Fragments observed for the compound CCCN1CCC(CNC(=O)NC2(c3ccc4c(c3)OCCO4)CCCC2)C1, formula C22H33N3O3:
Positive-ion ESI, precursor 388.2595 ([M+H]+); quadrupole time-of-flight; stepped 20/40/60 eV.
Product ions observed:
67.0543 [4] | 124.1121 [2] | 126.1282 [10] | 143.1548 [17] | 149.0603 [79] | 162.0681 [5] | 169.1342 [32] | 186.1607 [16] | 203.1074 [100] | 388.2598 [48]
